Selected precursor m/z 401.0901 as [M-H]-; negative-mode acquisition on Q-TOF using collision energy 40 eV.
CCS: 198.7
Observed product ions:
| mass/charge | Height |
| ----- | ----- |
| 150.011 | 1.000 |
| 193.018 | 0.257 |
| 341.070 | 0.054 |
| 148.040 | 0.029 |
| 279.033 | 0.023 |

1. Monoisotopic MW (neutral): 402.0982
2. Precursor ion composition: C20H18ClN2O5-
3. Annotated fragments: 341.070 C18H14ClN2O3-, 193.018 C9H6ClN2O-, 150.011 C8H5ClN-
4. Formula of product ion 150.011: C8H5ClN-
5. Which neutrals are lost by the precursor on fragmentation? C2H4O2 (acetic acid) to 341.070
6. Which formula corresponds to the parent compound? C20H19ClN2O5
7. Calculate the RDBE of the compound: 12
8. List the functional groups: carboxylic acid; amide; methoxy; benzene ring; indole; aryl chloride
9. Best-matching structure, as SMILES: COc1ccc(C(CC(=O)O)NC(=O)c2[nH]c3ccccc3c2Cl)cc1OC
